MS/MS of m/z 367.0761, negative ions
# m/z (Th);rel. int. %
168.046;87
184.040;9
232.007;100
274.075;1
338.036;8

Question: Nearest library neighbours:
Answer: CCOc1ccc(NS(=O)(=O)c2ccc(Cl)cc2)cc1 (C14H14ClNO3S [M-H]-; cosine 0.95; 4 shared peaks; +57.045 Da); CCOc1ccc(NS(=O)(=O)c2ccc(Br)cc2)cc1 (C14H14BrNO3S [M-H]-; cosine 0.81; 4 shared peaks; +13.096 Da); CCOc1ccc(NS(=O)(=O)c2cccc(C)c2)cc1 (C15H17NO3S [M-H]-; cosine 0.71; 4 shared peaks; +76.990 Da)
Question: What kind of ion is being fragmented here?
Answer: [M-H]-
Question: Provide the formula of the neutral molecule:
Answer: C19H16N2O4S
Question: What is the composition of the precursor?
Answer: C19H15N2O4S-
Question: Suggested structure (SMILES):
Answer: CCOc1ccc(NS(=O)(=O)c2ccc3c4c(cccc24)C(=O)N3)cc1
Question: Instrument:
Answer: Bruker timsTOF Pro 2
Question: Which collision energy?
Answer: 40 eV
Question: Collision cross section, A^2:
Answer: 187.4
